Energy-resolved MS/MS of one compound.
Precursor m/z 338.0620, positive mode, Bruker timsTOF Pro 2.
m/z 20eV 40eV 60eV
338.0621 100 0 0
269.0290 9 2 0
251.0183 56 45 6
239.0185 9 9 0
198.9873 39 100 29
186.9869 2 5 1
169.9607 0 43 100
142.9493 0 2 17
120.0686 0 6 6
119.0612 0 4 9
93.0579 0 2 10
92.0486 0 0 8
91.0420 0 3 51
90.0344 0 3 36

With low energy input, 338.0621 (C13H17BrN5O+) is the prominent product ion; with high energy input, 169.9607 (C6H5BrN+) is.
1. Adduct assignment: [M+H]+
2. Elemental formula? C13H16BrN5O
3. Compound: 1-(5-bromo-3-methylpyridin-2-yl)-3-[(1H-1,2,3-triazol-1-yl)methyl]pyrrolidin-3-ol
4. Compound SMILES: Cc1cc(Br)cnc1N1CCC(O)(Cn2ccnn2)C1
